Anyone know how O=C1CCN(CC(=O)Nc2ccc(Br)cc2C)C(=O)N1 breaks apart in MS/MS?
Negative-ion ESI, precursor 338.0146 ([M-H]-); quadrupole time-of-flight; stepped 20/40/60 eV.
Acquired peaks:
m/z (Th),Height
266.9777,100
295.0100,60
242.0024,25
338.0128,24
114.0568,12
267.9860,9
78.9179,8
109.0658,8
222.9849,7
